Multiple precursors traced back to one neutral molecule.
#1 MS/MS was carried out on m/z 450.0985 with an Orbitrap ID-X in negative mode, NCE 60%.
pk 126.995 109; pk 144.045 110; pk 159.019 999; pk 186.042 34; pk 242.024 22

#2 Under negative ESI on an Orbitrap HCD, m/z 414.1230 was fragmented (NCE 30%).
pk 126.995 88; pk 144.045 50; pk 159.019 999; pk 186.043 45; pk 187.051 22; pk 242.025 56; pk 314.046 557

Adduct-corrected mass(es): 415.1291 from 450.0985 as [M+Cl]-, 415.1303 from 414.1230 as [M-H]-.
1. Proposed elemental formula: C21H22ClN3O4
2. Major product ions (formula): from the [M-H]- precursor, 159.019 C8H3N2O2-, 144.045 C9H6NO-, 126.995 C6H4ClO-
3. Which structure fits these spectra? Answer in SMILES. CC(Oc1ccccc1Cl)C(=O)Nc1ccc2onc(CN3CCOCC3)c2c1
